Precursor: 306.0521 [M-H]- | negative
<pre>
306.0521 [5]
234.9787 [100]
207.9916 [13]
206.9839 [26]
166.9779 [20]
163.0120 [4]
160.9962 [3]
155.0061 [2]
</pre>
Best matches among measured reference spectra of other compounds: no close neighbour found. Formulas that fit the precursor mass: C11H12F3N3O2S (-2.8 ppm), C7H18ClN3O6S (-3.6 ppm), C12H16F2NO2PS (-4.4 ppm), C17H10FN3S (+4.7 ppm); 29 CHNOPSFCl formulas within 5 ppm. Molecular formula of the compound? C11H12F3N3O2S. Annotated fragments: 163.0120 C5H2F3N2O-. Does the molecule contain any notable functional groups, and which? amide, thioether, pyrrolidine, pyrimidine, trifluoromethyl. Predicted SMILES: O=C(CSc1nc(=O)cc(C(F)(F)F)[nH]1)N1CCCC1. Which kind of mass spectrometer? Orbitrap ID-X. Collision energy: 30% (normalized).
